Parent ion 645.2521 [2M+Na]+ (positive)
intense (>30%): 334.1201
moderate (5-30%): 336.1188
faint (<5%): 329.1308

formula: C14H21N3O3S
instrument: Bruker timsTOF Pro 2
collision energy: stepped 20/40/60 eV
ccs: 246.3
